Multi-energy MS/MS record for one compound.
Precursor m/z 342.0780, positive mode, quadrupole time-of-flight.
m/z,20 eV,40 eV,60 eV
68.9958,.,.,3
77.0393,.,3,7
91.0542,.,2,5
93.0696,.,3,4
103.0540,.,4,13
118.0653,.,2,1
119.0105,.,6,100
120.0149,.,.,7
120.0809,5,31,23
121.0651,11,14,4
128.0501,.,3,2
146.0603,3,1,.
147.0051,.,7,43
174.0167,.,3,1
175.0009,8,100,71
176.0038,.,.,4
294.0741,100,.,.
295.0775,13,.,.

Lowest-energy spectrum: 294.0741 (C15H11F3NO2+) on top. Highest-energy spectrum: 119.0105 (C5H2F3+) on top.
{"adduct": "[M+H]+", "fragments": "294.0741 C15H11F3NO2+, 147.0051 C6H2F3O+, 120.0809 C8H10N+, 119.0105 C5H2F3+, 103.0540 C8H7+", "formula": "C16H14F3NO2S", "smiles": "c1(CCSC)ccc(NC(=O)c2cc(F)c(F)c(O)c2F)cc1"}
